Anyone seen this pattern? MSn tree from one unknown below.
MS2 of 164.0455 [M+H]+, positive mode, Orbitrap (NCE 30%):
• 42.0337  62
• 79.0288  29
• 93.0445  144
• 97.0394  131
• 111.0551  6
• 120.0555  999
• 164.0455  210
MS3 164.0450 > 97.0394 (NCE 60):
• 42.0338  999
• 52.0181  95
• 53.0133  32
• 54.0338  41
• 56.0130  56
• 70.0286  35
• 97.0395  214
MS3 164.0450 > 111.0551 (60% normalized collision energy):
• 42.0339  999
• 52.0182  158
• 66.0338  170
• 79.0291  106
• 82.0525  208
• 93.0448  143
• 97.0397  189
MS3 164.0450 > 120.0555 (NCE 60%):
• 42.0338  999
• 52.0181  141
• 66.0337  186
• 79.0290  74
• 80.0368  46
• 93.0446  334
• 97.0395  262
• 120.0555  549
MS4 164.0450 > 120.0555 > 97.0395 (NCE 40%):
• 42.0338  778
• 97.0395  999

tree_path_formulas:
C7H6N3O2+ -(CO2)-> C6H6N3+
Top-ranked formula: C7H5N3O2. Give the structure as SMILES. O=C(O)c1cnc2cccnn12. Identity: imidazo[1,2-b]pyridazine-3-carboxylic acid.
